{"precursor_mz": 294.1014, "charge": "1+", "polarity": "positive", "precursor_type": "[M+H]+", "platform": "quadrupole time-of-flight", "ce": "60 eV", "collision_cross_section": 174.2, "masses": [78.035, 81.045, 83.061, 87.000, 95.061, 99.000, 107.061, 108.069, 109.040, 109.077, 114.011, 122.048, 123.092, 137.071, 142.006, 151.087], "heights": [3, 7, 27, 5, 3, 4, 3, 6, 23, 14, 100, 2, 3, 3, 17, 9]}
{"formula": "C14H16ClN3O2", "rdbe": "8", "smiles": "CC(C)c1cc(C(=O)Nc2ccc(Cl)cc2O)n(C)n1"}
